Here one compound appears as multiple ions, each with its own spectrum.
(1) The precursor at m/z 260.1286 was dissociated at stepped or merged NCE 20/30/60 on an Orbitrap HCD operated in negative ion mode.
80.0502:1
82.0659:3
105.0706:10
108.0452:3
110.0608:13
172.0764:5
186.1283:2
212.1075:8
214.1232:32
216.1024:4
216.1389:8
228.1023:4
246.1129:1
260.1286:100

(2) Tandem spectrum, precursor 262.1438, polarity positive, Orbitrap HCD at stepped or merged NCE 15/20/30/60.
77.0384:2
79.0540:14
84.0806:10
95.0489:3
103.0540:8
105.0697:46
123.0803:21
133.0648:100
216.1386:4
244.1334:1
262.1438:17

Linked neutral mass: 261.1359 from 260.1286 as [M-H]-; 261.1365 from 262.1438 as [M+H]+
What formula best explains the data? C15H19NO3. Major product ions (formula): from the [M-H]- precursor, 216.1389 C14H18NO-, 214.1232 C14H16NO-, 212.1075 C14H14NO-, 110.0608 C6H8NO-, 105.0706 C8H9-. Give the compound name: 1-(3,5-DIMETHYLBENZOYL)PIPERIDINE-2-CARBOXYLIC ACID. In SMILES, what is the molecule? Cc1cc(C)cc(C(=O)N2CCCCC2C(=O)O)c1.
